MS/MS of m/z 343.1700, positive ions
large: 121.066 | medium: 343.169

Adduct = [M+H]+
Formula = C16H26N2O4S
Precursor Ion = C16H27N2O4S+
Fragments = 121.066 C8H9O+
Smiles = COCCS(=O)(=O)N1CCCN(Cc2ccc(OC)cc2)CC1
Instrument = Bruker timsTOF Pro 2
Collision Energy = 20 eV
Ccs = 178.1
